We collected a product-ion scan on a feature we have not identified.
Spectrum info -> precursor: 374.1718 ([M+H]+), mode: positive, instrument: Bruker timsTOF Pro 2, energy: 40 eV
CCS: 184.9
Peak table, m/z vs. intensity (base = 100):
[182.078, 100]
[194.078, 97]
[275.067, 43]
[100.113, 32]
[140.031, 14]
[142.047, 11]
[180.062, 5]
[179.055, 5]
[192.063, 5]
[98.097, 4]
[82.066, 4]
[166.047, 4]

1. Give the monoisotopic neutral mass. 373.1636
2. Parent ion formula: C17H26F2N3O2S+
3. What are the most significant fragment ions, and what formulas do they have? 275.067 C11H13F2N2O2S+; 194.078 C11H10F2N+; 192.063 C11H8F2N+; 182.078 C10H10F2N+; 180.062 C10H8F2N+; 142.047 C7H6F2N+; 140.031 C7H4F2N+; 100.113 C6H14N+
4. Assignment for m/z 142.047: C7H6F2N+
5. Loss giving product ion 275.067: C6H13N
6. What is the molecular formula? C17H25F2N3O2S
7. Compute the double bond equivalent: 6
8. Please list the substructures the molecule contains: aniline nitrogen; sulfonamide; benzene ring; piperidine; pyrrolidine; aryl fluoride
9. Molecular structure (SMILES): CC1CCCN(S(=O)(=O)NCC2CCN(c3ccc(F)c(F)c3)C2)C1
